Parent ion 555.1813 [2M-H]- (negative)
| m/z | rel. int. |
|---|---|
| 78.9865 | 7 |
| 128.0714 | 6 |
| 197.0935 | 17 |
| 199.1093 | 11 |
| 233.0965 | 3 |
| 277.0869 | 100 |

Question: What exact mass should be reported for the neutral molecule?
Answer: 278.0936
Question: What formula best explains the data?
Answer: C10H18N2O5S
Question: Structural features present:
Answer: carboxylic acid, amide, sulfonamide, pyrrolidine
Question: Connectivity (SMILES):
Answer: CN(CC(=O)N1CCC(C)(C(=O)O)C1)S(C)(=O)=O
Question: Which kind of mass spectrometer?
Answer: Bruker timsTOF Pro 2
Question: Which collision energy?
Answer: 40 eV
Question: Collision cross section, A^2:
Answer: 226.3
